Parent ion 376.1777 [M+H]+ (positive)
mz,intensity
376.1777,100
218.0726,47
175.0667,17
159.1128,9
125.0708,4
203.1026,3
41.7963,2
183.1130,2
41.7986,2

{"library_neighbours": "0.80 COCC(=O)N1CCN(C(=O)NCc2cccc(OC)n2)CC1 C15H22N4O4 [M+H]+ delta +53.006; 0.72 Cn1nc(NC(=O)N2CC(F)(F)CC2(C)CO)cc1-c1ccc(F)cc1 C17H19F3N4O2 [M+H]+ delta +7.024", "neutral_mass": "375.1707", "candidate_formulas": "C18H22FN5O3 (-0.7 ppm), C13H22F5N5O2 (+2.8 ppm), C15H23F2N5O4 (-3.7 ppm), C13H25N7O4S (+4.1 ppm); 37 CHNOPSFCl formulas within 5 ppm", "formula": "C18H22FN5O3", "name": "N-{[3-fluoro-4-(1H-imidazol-1-yl)phenyl]methyl}-4-(2-methoxyacetyl)piperazine-1-carboxamide", "smiles": "COCC(=O)N1CCN(C(=O)NCc2ccc(-n3ccnc3)c(F)c2)CC1", "instrument": "Orbitrap ID-X", "collision_energy": "20% (normalized)"}
